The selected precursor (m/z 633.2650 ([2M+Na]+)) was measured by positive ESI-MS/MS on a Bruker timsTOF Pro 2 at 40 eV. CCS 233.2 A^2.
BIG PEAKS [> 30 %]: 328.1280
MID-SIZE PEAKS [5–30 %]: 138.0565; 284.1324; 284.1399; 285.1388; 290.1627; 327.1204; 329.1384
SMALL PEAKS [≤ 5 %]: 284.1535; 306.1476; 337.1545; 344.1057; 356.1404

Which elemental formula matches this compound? C15H19N3O4
Which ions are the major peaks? 328.1280 C15H19N3NaO4+, 138.0565 C7H8NO2+
Detected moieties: amide; piperidine; furan
Proposed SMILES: CCCc1occc1C(=O)N1CCCC(c2n[nH]c(=O)o2)C1
Name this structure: 5-[1-(2-propylfuran-3-carbonyl)piperidin-3-yl]-2,3-dihydro-1,3,4-oxadiazol-2-one
